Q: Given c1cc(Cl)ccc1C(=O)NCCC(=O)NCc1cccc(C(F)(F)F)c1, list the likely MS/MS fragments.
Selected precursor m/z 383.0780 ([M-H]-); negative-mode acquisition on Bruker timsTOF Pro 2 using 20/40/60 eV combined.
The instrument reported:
(145.0275 17)(C7H4F3-)  (153.0535 4)  (154.0069 36)(C7H5ClNO-)  (159.0428 3)(C8H6F3-)  (196.0569 2)  (200.0341 3)(C9H5F3NO-)  (216.0634 15)  (228.0646 46)(C11H9F3NO-)  (383.0793 100)(C18H15ClF3N2O2-)
